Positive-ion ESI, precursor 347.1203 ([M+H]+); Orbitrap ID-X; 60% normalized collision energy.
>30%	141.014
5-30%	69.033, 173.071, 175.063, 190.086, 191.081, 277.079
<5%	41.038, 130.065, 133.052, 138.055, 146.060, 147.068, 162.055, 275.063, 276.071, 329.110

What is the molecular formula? C18H16F2N2O3
What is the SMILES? COc1ccc(NC(=O)c2c(F)cccc2F)cc1N1CCCC1=O
